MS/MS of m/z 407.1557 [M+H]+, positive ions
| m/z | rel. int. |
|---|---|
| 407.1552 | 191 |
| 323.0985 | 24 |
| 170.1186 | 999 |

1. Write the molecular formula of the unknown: C19H23FN4O3S
2. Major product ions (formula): 170.1186 C9H16NO2+
3. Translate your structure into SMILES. O=C(NCc1ccc(F)cc1)c1nnc(CN2CCOC3(CCCOC3)C2)s1
4. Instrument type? Bruker timsTOF Pro 2
5. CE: 20 eV
6. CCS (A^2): 205.3
